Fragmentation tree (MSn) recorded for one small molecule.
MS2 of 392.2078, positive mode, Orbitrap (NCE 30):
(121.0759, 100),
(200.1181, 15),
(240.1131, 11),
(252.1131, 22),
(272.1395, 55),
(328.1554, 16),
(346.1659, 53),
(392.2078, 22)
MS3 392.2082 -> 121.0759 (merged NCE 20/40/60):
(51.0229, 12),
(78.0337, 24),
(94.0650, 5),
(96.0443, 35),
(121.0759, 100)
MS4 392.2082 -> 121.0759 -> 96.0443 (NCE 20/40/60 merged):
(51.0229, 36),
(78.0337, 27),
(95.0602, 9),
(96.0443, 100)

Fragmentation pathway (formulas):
C22H26N5O2+ -(C15H17N3O2)-> C7H9N2+
1. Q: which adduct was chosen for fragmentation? [M+H]+
2. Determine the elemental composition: C22H25N5O2
3. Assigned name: ETHYL 6,7-DIMETHYL-3-[4-(PYRIDIN-2-YL)PIPERAZIN-1-YL]QUINOXALINE-2-CARBOXYLATE
4. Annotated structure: CCOC(=O)c1nc2cc(C)c(C)cc2nc1N1CCN(c2ccccn2)CC1
